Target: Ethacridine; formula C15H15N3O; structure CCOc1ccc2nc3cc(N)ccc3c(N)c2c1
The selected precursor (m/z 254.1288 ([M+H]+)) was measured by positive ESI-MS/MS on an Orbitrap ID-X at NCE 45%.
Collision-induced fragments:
dominant [30-100%]: 197.095 [C12H11N3+],226.097 [C13H12N3O+]
intermediate [5-30%]: 225.090 [C13H11N3O+],254.129 [C15H16N3O+]
minor [0-5%]: 198.102 [C12H12N3+]
